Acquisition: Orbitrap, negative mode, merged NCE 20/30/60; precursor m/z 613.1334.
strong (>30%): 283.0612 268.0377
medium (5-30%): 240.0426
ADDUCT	[M+Cl]-
NEUTRAL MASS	578.1636
FORMULA	C27H30O14
FRAGMENTS	283.0612 C16H11O5-; 268.0377 C15H8O5-; 240.0426 C14H8O4-
CLASS	Phenylpropanoids and polyketides / Isoflavonoids
SMILES	COc1cc2c(=O)c(-c3ccc(O)cc3)coc2cc1OC1OC(COC2OCC(O)C(O)C2O)C(O)C(O)C1O
NAME	6''-O-xylosyl-glycitin
